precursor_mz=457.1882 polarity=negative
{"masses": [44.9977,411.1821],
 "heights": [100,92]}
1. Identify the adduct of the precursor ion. [M+HCOO]-
2. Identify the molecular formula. C25H24N4O2
3. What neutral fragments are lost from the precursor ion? CH2O2 (formic acid from the adduct) to 411.1821
4. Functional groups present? amide, benzene ring, pyridine
5. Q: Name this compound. 4-[4-(2-METHYLPROPYL)-3-OXO-3,4-DIHYDROQUINOXALIN-2-YL]-N-[(PYRIDIN-4-YL)METHYL]BENZAMIDE
6. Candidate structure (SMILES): CC(C)Cn1c(=O)c(-c2ccc(C(=O)NCc3ccncc3)cc2)nc2ccccc21
7. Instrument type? Orbitrap ID-X
8. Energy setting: NCE 20%
